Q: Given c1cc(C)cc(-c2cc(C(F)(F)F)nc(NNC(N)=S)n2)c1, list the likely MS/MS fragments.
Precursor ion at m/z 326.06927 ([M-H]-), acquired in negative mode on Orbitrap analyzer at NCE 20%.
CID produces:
|| Product m/z || Rel. Int. || ion ||
|| 57.97506 || 417 || CNS- ||
|| 72.98591 || 491 || CHN2S- ||
|| 252.07477 || 26 || C12H9F3N3- ||
|| 267.08514 || 346 || C12H10F3N4- ||
|| 292.08041 || 115 ||  ||
|| 309.04150 || 66 || C13H8F3N4S- ||
|| 326.06811 || 1000 || C13H11F3N5S- ||
